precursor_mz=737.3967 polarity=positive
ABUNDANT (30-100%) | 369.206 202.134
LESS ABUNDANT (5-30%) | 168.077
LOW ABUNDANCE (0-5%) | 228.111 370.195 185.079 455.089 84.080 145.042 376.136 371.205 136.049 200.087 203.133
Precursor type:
[2M+H]+
What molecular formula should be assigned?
C19H24N6O2
Assigned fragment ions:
202.134 C12H16N3+, 168.077 C7H10N3O2+
Any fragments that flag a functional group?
84.080 = tetrahydropyridinium (piperidine type)
Note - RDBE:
11
Predicted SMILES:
COCCn1cc(NC(=O)N2CCC(c3c[nH]c4ncccc34)CC2)cn1
MS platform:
Bruker timsTOF Pro 2
CE:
20/40/60 eV combined
